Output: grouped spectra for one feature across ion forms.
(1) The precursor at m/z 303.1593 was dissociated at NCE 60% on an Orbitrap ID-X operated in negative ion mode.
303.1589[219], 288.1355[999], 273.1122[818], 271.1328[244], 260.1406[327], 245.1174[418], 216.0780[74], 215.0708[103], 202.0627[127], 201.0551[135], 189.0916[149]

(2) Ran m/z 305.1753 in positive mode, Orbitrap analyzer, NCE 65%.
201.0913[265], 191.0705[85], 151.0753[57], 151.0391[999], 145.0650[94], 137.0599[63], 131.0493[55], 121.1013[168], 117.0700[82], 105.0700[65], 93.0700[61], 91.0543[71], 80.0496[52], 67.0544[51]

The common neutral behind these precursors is 304.1666 from 303.1593 as [M-H]-, 304.1680 from 305.1753 as [M+H]+.
{"formula": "C18H24O4", "fragments": "from the [M-H]- precursor, 288.1355 C17H20O4-; 273.1122 C16H17O4-; 271.1328 C17H19O3-; 260.1406 C16H20O3-; 245.1174 C15H17O3-", "name": "2,6-dihydroxy-7-methoxy-1,1,4a-trimethyl-3,4,10,10a-tetrahydro-2H-phenanthren-9-one", "smiles": "COc1cc2c(cc1O)C1(C)CCC(O)C(C)(C)C1CC2=O"}
